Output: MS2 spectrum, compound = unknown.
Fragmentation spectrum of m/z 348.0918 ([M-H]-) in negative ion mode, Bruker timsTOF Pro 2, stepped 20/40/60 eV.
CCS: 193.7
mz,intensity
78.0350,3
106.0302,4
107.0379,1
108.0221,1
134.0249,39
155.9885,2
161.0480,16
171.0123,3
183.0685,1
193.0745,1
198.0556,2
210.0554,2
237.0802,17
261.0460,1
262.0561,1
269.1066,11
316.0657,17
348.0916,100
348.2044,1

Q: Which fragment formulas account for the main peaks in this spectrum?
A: 316.0657 C16H14NO4S-, 269.1066 C16H15NO3-, 161.0480 C9H7NO2-, 134.0249 C7H4NO2-, 106.0302 C6H4NO-
Q: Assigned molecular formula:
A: C17H19NO5S
Q: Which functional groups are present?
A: amide; methoxy; benzene ring
Q: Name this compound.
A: N-[4-(4-methanesulfonylphenoxy)phenyl]-2-methoxypropanamide
Q: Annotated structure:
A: c1(Oc2ccc(S(C)(=O)=O)cc2)ccc(NC(=O)C(C)OC)cc1
